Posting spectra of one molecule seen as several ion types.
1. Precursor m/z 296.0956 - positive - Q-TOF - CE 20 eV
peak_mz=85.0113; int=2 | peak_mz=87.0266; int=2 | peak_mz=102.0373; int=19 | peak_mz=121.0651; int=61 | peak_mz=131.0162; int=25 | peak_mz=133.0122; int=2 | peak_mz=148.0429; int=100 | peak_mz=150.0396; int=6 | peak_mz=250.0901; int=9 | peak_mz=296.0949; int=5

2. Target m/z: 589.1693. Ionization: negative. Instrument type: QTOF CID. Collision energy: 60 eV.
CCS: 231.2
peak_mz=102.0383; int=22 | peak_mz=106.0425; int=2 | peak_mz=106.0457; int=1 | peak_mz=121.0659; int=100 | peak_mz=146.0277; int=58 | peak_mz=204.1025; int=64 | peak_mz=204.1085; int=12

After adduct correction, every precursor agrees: 295.0883 from 296.0956 as [M+H]+, 295.0883 from 589.1693 as [2M-H]-.
1. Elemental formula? C14H17NO4S
2. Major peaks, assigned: from the [M+H]+ precursor, 250.0901 C13H16NO2S+; 148.0429 C5H10NO2S+; 131.0162 C5H7O2S+; 121.0651 C8H9O+; 102.0373 C4H8NS+
3. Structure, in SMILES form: COc1cccc(CC(=O)NC2(C(=O)O)CCSC2)c1
4. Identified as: 3-[2-(3-methoxyphenyl)acetamido]thiolane-3-carboxylic acid
